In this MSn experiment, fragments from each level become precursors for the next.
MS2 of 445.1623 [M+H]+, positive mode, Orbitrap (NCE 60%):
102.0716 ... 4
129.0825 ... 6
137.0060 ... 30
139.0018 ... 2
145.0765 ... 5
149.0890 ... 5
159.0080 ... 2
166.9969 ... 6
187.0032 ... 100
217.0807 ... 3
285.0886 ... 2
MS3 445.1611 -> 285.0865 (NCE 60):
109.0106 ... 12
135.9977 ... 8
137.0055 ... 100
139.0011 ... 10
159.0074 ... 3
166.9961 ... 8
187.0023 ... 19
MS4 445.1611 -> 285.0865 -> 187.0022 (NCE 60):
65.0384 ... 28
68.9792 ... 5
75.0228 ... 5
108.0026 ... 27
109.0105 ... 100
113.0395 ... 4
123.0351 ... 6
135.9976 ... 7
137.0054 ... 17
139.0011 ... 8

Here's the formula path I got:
C21H23F2N6OS+ -(C8H8N4)-> C13H15F2N2OS+ -(C5H10N2)-> C8H5F2OS+
1. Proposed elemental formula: C21H22F2N6OS
2. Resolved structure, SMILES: Cc1ccc(-n2nnnc2CN2CCN(C(=O)c3ccccc3SC(F)F)CC2)cc1
